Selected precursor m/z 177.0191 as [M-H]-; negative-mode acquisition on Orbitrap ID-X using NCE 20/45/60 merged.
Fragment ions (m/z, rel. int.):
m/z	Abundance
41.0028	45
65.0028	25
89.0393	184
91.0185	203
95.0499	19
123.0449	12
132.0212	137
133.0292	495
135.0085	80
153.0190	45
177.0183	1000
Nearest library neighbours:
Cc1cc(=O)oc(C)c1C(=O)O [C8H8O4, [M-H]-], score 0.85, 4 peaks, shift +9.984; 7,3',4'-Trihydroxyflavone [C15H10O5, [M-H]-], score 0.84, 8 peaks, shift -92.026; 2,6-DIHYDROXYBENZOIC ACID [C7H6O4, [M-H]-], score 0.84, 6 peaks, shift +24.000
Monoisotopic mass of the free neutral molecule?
178.0266
What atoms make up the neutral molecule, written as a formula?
C9H6O4
What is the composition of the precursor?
C9H5O4-
Chemotaxonomic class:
Phenylpropanoids and polyketides / Coumarins and derivatives
Annotation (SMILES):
O=c1cc(O)c2ccc(O)cc2o1
Compound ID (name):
4,7-Dihydroxycoumarin
